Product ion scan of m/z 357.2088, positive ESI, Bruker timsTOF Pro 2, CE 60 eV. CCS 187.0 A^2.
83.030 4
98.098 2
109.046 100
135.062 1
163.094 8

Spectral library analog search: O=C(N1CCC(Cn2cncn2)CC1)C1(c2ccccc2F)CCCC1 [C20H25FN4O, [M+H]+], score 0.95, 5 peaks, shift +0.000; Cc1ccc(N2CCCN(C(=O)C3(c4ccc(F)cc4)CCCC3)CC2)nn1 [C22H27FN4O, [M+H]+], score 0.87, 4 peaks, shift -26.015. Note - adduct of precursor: [M+H]+. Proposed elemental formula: C20H25FN4O. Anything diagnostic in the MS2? 109.046 = fluorobenzyl. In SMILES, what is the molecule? O=C(N1CCCC(Cn2cncn2)C1)C1(c2ccc(F)cc2)CCCC1.
